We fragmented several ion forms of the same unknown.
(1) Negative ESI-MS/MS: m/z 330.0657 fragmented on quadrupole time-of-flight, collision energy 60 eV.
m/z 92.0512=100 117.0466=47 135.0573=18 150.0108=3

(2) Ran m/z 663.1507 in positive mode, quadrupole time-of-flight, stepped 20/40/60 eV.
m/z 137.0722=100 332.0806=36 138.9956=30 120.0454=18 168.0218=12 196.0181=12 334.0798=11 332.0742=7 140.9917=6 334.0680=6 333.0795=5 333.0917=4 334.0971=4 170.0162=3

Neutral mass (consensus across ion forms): 331.0730 from 330.0657 as [M-H]-, 331.0717 from 663.1507 as [2M+H]+
Molecular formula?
C16H14ClN3O3
Main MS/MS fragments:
from the [M-H]- precursor, 135.0573 C7H7N2O-; 117.0466 C7H5N2-; 92.0512 C6H6N-
Structure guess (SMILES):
NC(=O)c1ccc(NC(=O)CNC(=O)c2cccc(Cl)c2)cc1
